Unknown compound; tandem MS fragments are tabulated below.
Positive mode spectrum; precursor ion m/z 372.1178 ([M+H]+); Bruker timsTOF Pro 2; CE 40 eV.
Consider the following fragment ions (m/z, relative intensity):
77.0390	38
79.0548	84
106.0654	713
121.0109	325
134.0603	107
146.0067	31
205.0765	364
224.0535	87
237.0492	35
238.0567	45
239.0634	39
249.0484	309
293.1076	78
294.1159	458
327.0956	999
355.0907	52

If [M+H]+ is correct, the neutral compound is 372.1178 - 1.0073 = 371.1105 Da.
The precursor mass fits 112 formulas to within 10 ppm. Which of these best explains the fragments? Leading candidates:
C10H20F2N7O2PS +0.1 ppm, 72%
C11H22FN5O4S2 +2.2 ppm, 73%
C22H17N3OS +3.5 ppm, 96%
Looks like C22H17N3OS is the answer: fragments fit, +3.5 ppm, RDBE 16.
Can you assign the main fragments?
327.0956 C21H15N2S+, loss of formamide (or NH3 + CO) (CH3NO)
249.0484 C15H9N2S+, loss of C7H9NO
205.0765 C14H9N2+, loss of C8H9NOS
121.0109 C7H5S+, loss of C15H13N3O
106.0654 C7H8N+, loss of C15H10N2OS
Bond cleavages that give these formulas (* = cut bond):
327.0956 *C(Sc1nnc(-c2ccccc2)c2ccccc12)c1ccccc1
205.0765 *c1nnc(-c2ccccc2)c2ccccc12
121.0109 *SC(*)c1ccccc1
The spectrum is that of 2-phenyl-2-[(4-phenylphthalazin-1-yl)sulfanyl]acetamide, C22H17N3OS, SMILES NC(=O)C(Sc1nnc(-c2ccccc2)c2ccccc12)c1ccccc1.
